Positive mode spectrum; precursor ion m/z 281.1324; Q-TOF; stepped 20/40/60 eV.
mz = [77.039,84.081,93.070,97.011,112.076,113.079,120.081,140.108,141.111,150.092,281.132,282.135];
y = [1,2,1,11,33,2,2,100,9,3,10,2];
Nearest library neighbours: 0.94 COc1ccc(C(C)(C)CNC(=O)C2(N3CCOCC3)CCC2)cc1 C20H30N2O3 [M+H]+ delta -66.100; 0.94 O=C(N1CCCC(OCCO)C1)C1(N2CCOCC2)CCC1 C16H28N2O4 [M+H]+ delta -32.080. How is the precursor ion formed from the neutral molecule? [M+H]+. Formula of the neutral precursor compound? C14H20N2O2S. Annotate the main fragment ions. 140.108 C8H14NO+; 112.076 C6H10NO+; 97.011 C5H5S+. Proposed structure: O=C(NCc1cccs1)C1(N2CCOCC2)CCC1.
